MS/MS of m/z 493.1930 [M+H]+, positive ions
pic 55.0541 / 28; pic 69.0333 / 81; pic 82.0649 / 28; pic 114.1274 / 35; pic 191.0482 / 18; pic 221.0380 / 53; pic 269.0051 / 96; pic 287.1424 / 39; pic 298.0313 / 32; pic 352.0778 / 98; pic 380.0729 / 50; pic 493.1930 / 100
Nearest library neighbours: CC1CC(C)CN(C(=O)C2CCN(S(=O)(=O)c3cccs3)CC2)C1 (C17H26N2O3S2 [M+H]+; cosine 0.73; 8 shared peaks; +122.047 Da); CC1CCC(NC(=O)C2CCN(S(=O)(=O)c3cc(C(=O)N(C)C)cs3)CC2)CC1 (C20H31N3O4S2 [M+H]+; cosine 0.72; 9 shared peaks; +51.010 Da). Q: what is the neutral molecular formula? C23H32N4O4S2. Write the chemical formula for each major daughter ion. 352.0778 C15H18N3O3S2+, 269.0051 C10H9N2O3S2+, 69.0333 C4H5O+. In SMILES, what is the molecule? Cc1sc(-c2noc(C3CC3)n2)cc1S(=O)(=O)N1CCC(C(=O)NC2CCC(C)CC2)CC1. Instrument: Orbitrap ID-X, MSn scans merged into one pseudo-MS2. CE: NCE 20/30/40/60 merged.
